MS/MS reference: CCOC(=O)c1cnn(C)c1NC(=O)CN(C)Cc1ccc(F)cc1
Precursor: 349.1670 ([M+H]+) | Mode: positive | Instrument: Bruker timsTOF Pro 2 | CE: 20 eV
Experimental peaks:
- (109.045 100%)
- (152.087 55%)
- (193.072 4%)
- (278.130 4%)
- (303.126 43%)
- (349.168 26%)
